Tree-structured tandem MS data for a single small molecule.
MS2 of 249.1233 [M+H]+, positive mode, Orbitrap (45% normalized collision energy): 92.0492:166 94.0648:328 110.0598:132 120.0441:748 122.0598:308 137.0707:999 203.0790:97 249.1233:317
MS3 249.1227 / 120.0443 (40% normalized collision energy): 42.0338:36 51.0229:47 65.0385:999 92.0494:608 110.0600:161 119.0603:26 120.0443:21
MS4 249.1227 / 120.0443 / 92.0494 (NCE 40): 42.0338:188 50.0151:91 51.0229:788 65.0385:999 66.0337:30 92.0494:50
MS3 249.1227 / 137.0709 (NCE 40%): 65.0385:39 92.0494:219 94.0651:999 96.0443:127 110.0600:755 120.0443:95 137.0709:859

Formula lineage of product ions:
C13H17N2O3+, minus C6H11NO2 gives C7H6NO+, minus CO gives C6H6N+
C13H17N2O3+, minus C6H8O2 gives C7H9N2O+
{"formula": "C13H16N2O3", "smiles": "Cc1ccc(C(=O)NC2CCC(C(=O)O)C2)cn1"}
